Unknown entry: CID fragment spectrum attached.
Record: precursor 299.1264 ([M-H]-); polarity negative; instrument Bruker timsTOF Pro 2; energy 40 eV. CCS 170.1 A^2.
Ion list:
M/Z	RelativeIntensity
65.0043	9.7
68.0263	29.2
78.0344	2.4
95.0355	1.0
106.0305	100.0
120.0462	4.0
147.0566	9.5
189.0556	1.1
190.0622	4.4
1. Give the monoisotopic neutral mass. 300.1335
2. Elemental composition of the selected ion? C14H15N6O2-
3. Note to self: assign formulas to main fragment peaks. 190.0622 C9H8N3O2-; 147.0566 C8H7N2O-; 68.0263 C2H2N3-; 65.0043 C4HO-
4. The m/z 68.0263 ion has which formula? C2H2N3-
5. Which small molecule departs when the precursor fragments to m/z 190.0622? C5H7N3
6. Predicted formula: C14H16N6O2
7. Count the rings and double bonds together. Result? 10
8. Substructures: amide, pyridine
9. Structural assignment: Cc1cc(C(=O)NCCCn2cncn2)c2c(C)noc2n1
